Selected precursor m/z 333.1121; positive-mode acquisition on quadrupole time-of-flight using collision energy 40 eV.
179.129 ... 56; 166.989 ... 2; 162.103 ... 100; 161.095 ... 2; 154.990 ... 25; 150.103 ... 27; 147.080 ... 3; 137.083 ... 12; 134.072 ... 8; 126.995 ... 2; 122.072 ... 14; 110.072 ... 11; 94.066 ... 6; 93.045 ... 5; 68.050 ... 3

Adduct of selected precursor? [M+H]+. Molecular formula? C16H17ClN4O2. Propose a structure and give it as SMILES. O=C(NCc1nnc(C2CC2)n1C1CC1)c1cc(Cl)ccc1O.
